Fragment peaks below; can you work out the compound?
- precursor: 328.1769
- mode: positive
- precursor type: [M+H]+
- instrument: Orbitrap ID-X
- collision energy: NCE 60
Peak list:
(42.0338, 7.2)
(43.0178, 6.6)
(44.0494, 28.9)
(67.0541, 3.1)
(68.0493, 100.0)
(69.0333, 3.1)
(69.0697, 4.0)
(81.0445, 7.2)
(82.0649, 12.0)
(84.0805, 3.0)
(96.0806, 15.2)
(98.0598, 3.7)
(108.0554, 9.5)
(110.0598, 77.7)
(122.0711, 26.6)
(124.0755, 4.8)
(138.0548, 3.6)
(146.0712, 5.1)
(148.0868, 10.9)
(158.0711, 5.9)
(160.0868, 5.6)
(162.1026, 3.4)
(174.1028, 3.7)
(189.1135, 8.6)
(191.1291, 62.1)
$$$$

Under [M+H]+, neutral M equals 328.1769 - 1.0073 = 327.1696 Da.
Considering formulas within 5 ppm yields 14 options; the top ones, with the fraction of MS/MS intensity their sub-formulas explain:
C17H21N5O2 +0.3 ppm, 100%
C12H22ClN9 +2.9 ppm, 76%
C14H22FN5O3 -3.2 ppm, 99%
C12H21F4N5O +4.3 ppm, 66%
C15H26N3O3P -4.8 ppm, 82%
The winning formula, C17H21N5O2, shows a +0.3 ppm deviation and RDBE 10.
Fragment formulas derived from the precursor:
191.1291 C10H15N4+, loss of C7H7NO2
148.0868 C8H10N3+, loss of C9H12N2O2
122.0711 C6H8N3+, loss of C11H14N2O2
110.0598 C6H8NO+, loss of C11H14N4O
108.0554 C5H6N3+, loss of C12H16N2O2
96.0806 C6H10N+, loss of C11H12N4O2
82.0649 C5H8N+, loss of C12H14N4O2
68.0493 C4H6N+, loss of C13H16N4O2
44.0494 C2H6N+, loss of C15H16N4O2
Candidate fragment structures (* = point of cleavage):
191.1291 *N1CC2CN(c3cnccn3)CC2C1
148.0868 *C1CN(c2cnccn2)CC1*
122.0711 *CN(C*)c1cnccn1
110.0598 *Cc1c(C)noc1C
Solution: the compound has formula C17H21N5O2 and SMILES Cc1noc(C)c1CC(=O)N1CC2CN(c3cnccn3)CC2C1.
